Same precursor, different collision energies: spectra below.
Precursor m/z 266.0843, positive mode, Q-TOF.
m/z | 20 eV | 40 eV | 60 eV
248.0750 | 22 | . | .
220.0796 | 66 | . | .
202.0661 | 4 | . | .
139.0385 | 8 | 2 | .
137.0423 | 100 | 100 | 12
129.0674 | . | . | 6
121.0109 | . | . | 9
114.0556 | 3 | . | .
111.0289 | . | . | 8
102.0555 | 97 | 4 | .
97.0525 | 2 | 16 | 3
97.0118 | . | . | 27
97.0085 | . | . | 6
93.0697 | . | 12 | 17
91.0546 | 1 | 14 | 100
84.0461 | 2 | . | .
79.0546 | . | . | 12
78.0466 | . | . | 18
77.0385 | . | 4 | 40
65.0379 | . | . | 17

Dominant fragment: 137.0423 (C8H9S+) at low energy, 91.0546 (C7H7+) at high energy.
adduct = [M+H]+
fragments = 248.0750 C13H14NO2S+; 220.0796 C12H14NOS+; 137.0423 C8H9S+; 102.0555 C4H8NO2+; 97.0525 C5H7NO+; 93.0697 C7H9+; 91.0546 C7H7+; 79.0546 C6H7+
formula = C13H15NO3S
smiles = Cc1ccccc1SCC(=O)NC1(C(=O)O)CC1
name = 1-{2-[(2-methylphenyl)sulfanyl]acetamido}cyclopropane-1-carboxylic acid
